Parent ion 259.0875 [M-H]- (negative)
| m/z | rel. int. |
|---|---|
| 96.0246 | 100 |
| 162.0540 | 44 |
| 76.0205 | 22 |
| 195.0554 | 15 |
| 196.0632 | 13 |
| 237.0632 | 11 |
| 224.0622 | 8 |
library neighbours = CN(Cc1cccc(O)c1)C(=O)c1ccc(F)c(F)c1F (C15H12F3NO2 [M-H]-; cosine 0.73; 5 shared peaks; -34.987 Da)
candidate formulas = C7H10F2N8O (+0.8 ppm), C9H16N4O3S (+1.8 ppm), C14H13FN2O2 (-5.1 ppm), C10H9FN8 (+5.2 ppm), C7H13FN8S (-7.7 ppm); 24 CHNOPSFCl formulas within 10 ppm
formula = C14H13FN2O2
precursor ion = C14H12FN2O2-
smiles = Cc1ccc(NC(=O)c2ccncc2F)c(C)c1O
instrument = Bruker timsTOF Pro 2
collision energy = 40 eV
ccs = 159.6
